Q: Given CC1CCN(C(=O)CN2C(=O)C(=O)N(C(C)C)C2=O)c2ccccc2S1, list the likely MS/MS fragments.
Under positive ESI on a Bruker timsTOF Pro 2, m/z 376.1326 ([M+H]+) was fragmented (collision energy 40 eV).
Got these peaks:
strong (>30%): 98.0604 138.0379 141.0666 169.0617 180.0848
medium (5-30%): 94.0654 99.0190 124.0222 127.0143 136.0226 137.0296 146.0968 150.0380 158.0968 179.0765 192.0847
